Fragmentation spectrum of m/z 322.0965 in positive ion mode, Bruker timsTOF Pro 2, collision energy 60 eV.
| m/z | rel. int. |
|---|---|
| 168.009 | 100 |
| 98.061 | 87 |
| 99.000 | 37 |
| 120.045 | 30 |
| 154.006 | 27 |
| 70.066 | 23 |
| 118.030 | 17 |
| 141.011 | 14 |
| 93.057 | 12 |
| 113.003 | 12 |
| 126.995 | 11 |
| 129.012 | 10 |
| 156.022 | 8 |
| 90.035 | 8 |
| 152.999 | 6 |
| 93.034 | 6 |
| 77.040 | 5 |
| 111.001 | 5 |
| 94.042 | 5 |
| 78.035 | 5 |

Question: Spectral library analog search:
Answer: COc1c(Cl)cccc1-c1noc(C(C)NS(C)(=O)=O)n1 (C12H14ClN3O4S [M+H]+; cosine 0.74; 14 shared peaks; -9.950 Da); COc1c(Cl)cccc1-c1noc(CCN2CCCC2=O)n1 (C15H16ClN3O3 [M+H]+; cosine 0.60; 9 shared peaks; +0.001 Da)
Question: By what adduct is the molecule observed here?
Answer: [M+H]+
Question: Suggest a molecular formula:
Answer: C15H16ClN3O3
Question: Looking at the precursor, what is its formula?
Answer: C15H17ClN3O3+
Question: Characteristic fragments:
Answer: 77.040 = phenyl
Question: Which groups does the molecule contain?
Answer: lactam; methoxy; benzene ring; aryl chloride
Question: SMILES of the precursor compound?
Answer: c1(OC)c(Cl)cccc1-c1noc(CC2CCCC(=O)N2)n1
Question: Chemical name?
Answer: 6-{[3-(3-chloro-2-methoxyphenyl)-1,2,4-oxadiazol-5-yl]methyl}piperidin-2-one
